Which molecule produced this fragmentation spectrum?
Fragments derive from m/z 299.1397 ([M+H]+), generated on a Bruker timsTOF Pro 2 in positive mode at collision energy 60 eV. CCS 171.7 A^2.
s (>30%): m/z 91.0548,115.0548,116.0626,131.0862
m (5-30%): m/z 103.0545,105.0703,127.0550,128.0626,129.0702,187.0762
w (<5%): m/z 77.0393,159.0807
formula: C17H18N2O3
smiles: Cc1ccc(C)c2c(C)c(C(=O)NCCc3ccon3)oc12
name: 3,4,7-trimethyl-N-[2-(1,2-oxazol-3-yl)ethyl]-1-benzofuran-2-carboxamide
